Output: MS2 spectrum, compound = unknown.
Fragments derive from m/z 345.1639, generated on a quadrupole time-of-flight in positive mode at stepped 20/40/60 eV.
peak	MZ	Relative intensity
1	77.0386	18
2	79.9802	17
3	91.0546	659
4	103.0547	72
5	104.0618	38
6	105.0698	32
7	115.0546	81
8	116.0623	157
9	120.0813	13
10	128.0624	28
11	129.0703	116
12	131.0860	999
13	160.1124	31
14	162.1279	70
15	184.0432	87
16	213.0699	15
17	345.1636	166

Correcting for [M+H]+, the parent compound comes out at 345.1639 - 1.0073 = 344.1566 Da.
Taking C19H24N2O2S from the 64 candidates at 10 ppm (+2.3 ppm error, RDBE 9).
Candidate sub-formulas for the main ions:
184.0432 C8H10NO2S+, loss of C11H15N
131.0860 C10H11+, loss of C9H14N2O2S
129.0703 C10H9+, loss of C9H16N2O2S
116.0623 C9H8+, loss of C10H17N2O2S
91.0546 C7H7+, loss of C12H18N2O2S; benzyl/tropylium
Fragments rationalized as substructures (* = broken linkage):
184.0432 *C(C)c1cccc(S(N)(=O)=O)c1
131.0860 *Cc1ccccc1C1CC1
129.0703 *Cc1ccccc1C1CC1
116.0623 *c1ccccc1C1CC1
Conclusion: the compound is CC(c1cccc(S(N)(=O)=O)c1)N(C)Cc1ccccc1C1CC1, formula C19H24N2O2S.
FYI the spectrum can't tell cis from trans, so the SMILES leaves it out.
